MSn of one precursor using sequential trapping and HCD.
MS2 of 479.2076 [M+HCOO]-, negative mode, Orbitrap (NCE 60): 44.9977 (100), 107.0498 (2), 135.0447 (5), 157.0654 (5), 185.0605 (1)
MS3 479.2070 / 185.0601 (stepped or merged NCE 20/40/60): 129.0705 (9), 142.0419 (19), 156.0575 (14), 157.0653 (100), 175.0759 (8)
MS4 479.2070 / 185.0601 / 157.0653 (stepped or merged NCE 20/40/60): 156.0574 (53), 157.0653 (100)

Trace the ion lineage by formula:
C25H32FO8-, minus C13H23FO6 gives C12H9O2-, minus CO gives C11H9O-
{"formula": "C24H31FO6", "class": "Lipids and lipid-like molecules > Steroids and steroid derivatives > Hydroxysteroids", "smiles": "C1(=O)C=CC2(C)C(=C1)C(F)CC1C2C(O)CC2(C)C1CC1OC(C)(C)OC12C(=O)CO", "name": "flunisolide"}
